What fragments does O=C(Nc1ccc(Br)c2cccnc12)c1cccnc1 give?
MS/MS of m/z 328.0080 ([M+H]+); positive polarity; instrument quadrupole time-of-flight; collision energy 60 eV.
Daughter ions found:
78.0349[100] <C5H4N+>
100.0304[3]
106.0290[25] <C6H4NO+>
126.0345[18] <C9H4N+>
127.0420[52] <C9H5N+>
205.9608[29] <C9H5BrN+>
231.0809[4] <C15H9N3+>
309.9993[3] <C15H9BrN3+>
CCS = 162.9
